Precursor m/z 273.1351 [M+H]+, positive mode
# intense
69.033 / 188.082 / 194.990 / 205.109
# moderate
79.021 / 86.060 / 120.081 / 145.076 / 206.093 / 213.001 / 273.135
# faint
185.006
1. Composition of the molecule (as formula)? C14H16N4O2
2. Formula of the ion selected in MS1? C14H17N4O2+
3. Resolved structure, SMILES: O=C(NC(Cc1ccccc1)c1n[nH]c(=O)[nH]1)C1CC1
4. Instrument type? Orbitrap ID-X
5. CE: NCE 20
